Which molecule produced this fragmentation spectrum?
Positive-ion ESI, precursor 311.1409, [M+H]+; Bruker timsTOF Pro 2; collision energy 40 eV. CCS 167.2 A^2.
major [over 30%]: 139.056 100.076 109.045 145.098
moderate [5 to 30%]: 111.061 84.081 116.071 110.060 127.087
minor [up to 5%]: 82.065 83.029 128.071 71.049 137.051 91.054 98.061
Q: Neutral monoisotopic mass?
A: 310.1329
Q: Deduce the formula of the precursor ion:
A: C15H20FN2O4+
Q: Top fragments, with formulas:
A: 145.098 C6H13N2O2+, 139.056 C8H8FO+, 116.071 C5H10NO2+, 111.061 C7H8F+, 110.060 C6H8NO+, 109.045 C7H6F+, 100.076 C5H10NO+, 84.081 C5H10N+
Q: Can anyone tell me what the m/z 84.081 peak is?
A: C5H10N+
Q: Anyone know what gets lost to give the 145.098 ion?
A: C9H7FO2
Q: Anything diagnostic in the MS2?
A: 109.045 = fluorobenzyl; 84.081 = tetrahydropyridinium (piperidine type)
Q: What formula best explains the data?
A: C15H19FN2O4
Q: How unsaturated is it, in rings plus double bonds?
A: 7
Q: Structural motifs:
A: amide; alcohol; methoxy; benzene ring; piperidine; aryl fluoride
Q: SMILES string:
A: COc1ccc(F)cc1CC(=O)N1CCCC(O)(C(N)=O)C1
